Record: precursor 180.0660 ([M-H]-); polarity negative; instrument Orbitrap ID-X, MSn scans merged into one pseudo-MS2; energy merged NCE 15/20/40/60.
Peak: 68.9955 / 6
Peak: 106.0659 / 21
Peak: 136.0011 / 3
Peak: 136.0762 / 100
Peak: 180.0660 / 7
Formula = C9H11NO3
Smiles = C(#N)C1(C(=O)O)CC12CCOCC2
